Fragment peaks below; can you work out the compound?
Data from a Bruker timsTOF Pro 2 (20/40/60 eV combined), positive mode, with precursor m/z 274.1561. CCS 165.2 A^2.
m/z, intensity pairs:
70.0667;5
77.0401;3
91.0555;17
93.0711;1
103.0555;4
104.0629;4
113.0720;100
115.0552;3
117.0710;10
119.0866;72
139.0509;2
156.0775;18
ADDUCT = [M+H]+
FORMULA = C15H19N3O2
NAME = 3-(4,5-dimethyl-1,3-oxazol-2-yl)-1-[1-(2-methylphenyl)ethyl]urea
SMILES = Cc1ccccc1C(C)NC(=O)Nc1nc(C)c(C)o1
